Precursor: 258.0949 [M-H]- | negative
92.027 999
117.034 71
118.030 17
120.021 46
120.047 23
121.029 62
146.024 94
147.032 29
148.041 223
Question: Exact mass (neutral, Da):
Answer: 259.1020
Question: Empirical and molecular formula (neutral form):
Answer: C12H15F2NO3
Question: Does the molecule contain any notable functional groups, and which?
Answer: amide; alcohol; benzene ring
Question: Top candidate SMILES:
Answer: CC(O)CNC(=O)c1ccc(OCC(F)F)cc1
Question: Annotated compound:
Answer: 4-(2,2-difluoroethoxy)-N-[(2S)-2-hydroxypropyl]benzamide
Question: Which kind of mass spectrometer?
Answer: Bruker timsTOF Pro 2
Question: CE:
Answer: 60 eV
Question: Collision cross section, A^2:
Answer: 160.9
